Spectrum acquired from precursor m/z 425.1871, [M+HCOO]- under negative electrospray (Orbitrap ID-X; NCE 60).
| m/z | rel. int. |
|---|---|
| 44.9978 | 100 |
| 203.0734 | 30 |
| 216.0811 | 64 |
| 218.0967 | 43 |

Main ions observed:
218.0967 C16H12N-, 216.0811 C16H10N-, 203.0734 C15H9N-
Which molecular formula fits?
C26H24N2O
Anyone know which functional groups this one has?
amide, benzene ring, pyridine
SMILES:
CCC(NC(=O)c1c(C)c(-c2ccccc2)nc2ccccc12)c1ccccc1
